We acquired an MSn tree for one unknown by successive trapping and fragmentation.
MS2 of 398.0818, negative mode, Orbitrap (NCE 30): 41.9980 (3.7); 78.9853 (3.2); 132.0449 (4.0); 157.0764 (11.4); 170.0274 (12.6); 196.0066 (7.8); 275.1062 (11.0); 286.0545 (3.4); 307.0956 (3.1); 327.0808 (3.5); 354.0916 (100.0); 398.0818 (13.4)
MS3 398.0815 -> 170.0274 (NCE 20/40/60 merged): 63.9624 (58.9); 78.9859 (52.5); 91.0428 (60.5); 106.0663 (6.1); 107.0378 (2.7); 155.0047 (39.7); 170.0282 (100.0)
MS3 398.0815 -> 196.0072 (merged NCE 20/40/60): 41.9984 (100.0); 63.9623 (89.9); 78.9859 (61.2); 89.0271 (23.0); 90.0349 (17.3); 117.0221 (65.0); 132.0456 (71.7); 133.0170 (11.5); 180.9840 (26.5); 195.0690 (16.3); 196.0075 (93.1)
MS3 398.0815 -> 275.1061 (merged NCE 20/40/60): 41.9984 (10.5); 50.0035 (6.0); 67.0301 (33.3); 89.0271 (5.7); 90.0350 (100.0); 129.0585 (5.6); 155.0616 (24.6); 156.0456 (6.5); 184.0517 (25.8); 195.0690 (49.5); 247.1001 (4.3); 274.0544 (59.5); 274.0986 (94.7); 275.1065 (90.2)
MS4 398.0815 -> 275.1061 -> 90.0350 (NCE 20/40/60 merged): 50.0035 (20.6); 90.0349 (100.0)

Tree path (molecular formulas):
C19H16N3O5S- -(C12H8N2O3)-> C7H8NO2S-
C19H16N3O5S- -(C11H10N2O2)-> C8H6NO3S-
C19H16N3O5S- -(C2H3O4S)-> C17H13N3O- -(C11H9N2O)-> C6H4N-
{"adduct": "[M-H]-", "formula": "C19H17N3O5S", "smiles": "O=S(C)(=O)c1cc(NC(=O)c2ccc(Cn3cccn3)cc2)cc(C(=O)O)c1"}
